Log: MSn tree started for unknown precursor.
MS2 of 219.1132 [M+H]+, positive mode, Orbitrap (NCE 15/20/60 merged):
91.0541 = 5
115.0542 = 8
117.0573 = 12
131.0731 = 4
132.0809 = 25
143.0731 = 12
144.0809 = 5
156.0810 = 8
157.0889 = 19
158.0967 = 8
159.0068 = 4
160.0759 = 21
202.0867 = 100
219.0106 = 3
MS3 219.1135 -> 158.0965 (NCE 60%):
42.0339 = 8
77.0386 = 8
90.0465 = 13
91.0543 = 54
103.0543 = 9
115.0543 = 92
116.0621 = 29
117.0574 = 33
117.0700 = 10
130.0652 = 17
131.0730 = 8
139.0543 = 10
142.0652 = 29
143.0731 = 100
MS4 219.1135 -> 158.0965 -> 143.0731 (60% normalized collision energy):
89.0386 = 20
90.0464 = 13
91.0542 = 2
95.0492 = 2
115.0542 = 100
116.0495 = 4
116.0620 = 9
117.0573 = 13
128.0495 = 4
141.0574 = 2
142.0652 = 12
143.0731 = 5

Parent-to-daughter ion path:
C12H15N2O2+ -(CH3NO2)-> C11H12N+ -(CH3)-> C10H9N+
Suggest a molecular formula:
C12H14N2O2
Likely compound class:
Indoles and derivatives / Indolyl carboxylic acids and derivatives
Identify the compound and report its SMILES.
Cn1cc(CC(N)C(=O)O)c2ccccc21
Title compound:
1-Methyl-L-tryptophan
Name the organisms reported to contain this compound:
Aspergillus fumigatus
